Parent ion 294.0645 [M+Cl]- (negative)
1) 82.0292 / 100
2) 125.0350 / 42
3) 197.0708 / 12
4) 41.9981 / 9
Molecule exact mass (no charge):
259.0957
Which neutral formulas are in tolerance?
C9H17F3NO2P (+0.8 ppm), C8H14ClN7O (+1.0 ppm), C13H13N3O3 (-2.3 ppm), C8H13F4N3O2 (+2.7 ppm), C13H16ClF2N (+4.5 ppm); 8 CHNOPSFCl formulas within 5 ppm
Which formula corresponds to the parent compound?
C13H13N3O3
Are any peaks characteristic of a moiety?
41.9981 = cyanate
Give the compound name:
5-acetyl-6-amino-1-benzylpyrimidine-2,4(1H,3H)-dione
Top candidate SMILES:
CC(=O)c1c(N)n(Cc2ccccc2)c(=O)[nH]c1=O
MS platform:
Orbitrap ID-X
Energy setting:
60% (normalized)
